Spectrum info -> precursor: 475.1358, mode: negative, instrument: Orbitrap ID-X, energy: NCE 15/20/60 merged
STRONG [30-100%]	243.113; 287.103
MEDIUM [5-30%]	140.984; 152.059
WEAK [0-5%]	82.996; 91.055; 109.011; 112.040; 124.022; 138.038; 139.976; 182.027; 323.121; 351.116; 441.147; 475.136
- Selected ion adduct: [M-H]-
- Neutral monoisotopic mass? 476.1440
- Based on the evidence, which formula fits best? C23H28N2O5S2
- Molecule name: Temocapril
- What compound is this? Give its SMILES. CCOC(=O)C(CCc1ccccc1)NC1CSC(c2cccs2)CN(CC(=O)O)C1=O
